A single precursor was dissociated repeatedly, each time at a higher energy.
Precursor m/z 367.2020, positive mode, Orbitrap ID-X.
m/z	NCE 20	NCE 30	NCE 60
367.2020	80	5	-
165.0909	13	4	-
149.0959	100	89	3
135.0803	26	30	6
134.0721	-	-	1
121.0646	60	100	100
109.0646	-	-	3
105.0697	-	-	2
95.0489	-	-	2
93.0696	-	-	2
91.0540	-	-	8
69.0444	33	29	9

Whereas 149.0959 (C10H13O+) is the most intense fragment under gentle conditions, 121.0646 (C8H9O+) prevails under harsh ones.
1. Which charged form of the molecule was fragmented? [M+H]+
2. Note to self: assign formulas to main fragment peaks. 165.0909 C10H13O2+, 149.0959 C10H13O+, 135.0803 C9H11O+, 121.0646 C8H9O+, 69.0444 C3H5N2+
3. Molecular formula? C22H26N2O3
4. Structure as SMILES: C(CCOC(Cn1ccnc1)c1ccc(OC)cc1)c1ccc(OC)cc1
